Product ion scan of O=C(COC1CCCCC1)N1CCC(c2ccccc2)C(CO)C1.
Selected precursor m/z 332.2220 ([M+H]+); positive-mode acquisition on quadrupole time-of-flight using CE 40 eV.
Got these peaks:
174.129	999	C12H16N+
129.071	488	C10H9+
232.134	378	C14H18NO2+
157.102	369	C12H13+
250.145	248	C14H20NO3+
117.071	232	C9H9+
128.069	163
143.086	162	C11H11+
